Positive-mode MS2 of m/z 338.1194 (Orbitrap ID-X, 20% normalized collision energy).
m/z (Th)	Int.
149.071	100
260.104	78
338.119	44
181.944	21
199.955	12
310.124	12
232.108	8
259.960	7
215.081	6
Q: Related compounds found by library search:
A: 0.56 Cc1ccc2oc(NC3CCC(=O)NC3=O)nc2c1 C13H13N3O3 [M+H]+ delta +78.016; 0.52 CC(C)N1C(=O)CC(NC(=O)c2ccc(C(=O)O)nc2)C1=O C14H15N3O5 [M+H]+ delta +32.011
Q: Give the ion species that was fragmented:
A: [M+H-H2O]+
Q: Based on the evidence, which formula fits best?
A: C20H18FNO4
Q: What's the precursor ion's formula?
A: C20H17FNO3+
Q: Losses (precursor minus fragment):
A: CO (carbon monoxide) to 310.124
Q: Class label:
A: Benzenoids > Benzene and substituted derivatives > Biphenyls and derivatives
Q: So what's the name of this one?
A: Vidofludimus
Q: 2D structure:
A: c1cc(OC)cc(-c2ccc(NC(=O)C3=C(C(=O)O)CCC3)c(F)c2)c1
